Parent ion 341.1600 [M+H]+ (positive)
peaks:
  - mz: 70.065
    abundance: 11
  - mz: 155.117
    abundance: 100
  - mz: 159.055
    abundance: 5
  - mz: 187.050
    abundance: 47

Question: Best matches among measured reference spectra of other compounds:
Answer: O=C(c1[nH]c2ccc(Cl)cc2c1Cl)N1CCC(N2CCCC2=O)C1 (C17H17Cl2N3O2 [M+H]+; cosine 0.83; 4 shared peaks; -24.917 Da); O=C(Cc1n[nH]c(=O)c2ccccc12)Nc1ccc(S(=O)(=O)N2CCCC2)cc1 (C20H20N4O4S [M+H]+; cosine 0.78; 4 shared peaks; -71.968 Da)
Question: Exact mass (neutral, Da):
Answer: 340.1535
Question: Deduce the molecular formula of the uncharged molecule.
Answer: C18H20N4O3
Question: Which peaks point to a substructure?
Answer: 70.065 = pyrrolinium (proline/pyrrolidine immonium)
Question: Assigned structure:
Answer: O=C(NC1CC1)C1CCCN1C(=O)Cn1c(=O)cnc2ccccc21
Question: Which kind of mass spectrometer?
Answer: Orbitrap ID-X
Question: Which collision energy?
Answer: NCE 20%
